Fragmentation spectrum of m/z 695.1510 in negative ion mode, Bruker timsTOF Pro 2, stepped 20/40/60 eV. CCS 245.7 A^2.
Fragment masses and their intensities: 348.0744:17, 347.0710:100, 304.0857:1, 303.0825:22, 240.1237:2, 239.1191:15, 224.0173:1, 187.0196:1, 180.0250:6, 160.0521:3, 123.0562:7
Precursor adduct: [2M-H]-
What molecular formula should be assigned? C16H16N2O5S
Precursor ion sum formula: C32H31N4O10S2-
Peak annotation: 347.0710 C16H15N2O5S-, 123.0562 C6H7N2O-
Resolved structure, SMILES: Cn1cccc(NS(=O)(=O)c2cc(C(=O)O)cc3c2CCC3)c1=O
